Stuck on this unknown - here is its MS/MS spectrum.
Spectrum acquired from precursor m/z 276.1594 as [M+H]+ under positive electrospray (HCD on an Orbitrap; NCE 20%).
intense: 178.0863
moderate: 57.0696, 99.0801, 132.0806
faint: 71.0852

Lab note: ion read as [M+H]+, so M = 276.1594 - 1.0073 = 275.1521 Da.
Candidates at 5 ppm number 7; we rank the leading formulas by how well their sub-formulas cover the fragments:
C16H21NO3 -0.1 ppm, 100%
C9H21N7OS -2.6 ppm, 90%
C11H22ClN5O +3.0 ppm, 90%
C10H22N5O2P +3.7 ppm, 13%
Most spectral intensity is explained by C16H21NO3; it sits at -0.1 ppm with RDBE 7.
Main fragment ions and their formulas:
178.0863 C10H12NO2+, loss of C6H10O
132.0806 C9H10N+, loss of C7H12O3
99.0801 C6H11O+, loss of C10H11NO2
71.0852 C5H11+, loss of C11H11NO3
57.0696 C4H9+, loss of C12H13NO3; butyl cation
Hence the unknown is CC(C)(C)CC(=O)N1Cc2ccccc2CC1C(=O)O, corresponding to C16H21NO3.
